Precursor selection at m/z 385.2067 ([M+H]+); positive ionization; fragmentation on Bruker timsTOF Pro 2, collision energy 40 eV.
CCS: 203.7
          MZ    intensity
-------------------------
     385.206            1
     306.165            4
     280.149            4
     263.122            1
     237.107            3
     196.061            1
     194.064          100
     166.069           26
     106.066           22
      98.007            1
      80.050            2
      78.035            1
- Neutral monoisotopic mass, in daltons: 384.1984
- Parent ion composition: C21H29N4OS+
- Annotate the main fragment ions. 194.064 C10H12NOS+, 166.069 C9H12NS+, 106.066 C7H8N+
- Fragment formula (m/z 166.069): C9H12NS+
- what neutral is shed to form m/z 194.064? C11H17N3
- Top-ranked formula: C21H28N4OS
- Rings/DBs: 10
- Which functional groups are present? amide; tertiary amine; pyridine; piperazine; thiazole
- Can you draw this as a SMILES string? C1CN(C(=O)c2sc(C3CCCC3)nc2C)CCN1C(C)c1ccccn1
